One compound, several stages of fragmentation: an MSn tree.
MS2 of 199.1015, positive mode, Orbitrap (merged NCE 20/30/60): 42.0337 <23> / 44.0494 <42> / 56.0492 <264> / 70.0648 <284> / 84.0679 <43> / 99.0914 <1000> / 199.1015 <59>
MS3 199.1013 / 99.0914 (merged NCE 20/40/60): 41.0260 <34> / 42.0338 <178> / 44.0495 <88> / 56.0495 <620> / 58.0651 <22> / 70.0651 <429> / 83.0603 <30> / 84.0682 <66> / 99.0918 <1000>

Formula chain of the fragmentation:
C8H15N4S+, minus C3H4N2S gives C5H11N2+
Question: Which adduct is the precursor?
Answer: [M+H]+
Question: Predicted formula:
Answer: C8H14N4S
Question: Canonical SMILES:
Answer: Cc1nnc(CN2CCNCC2)s1
Question: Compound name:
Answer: 1-[(5-METHYL-1,3,4-THIADIAZOL-2-YL)METHYL]PIPERAZINE
